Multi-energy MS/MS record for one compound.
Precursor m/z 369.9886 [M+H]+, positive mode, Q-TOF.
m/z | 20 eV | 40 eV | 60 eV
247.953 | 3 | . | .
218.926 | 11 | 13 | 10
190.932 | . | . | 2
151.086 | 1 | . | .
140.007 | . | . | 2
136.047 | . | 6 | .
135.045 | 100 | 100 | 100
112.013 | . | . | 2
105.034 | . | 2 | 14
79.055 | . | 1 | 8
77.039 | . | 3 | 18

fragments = 218.926 C7H2BrF2O+, 77.039 C6H5+
formula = C15H10BrF2NO3
smiles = O=C(NCc1ccc2c(c1)OCO2)c1c(F)cc(Br)cc1F
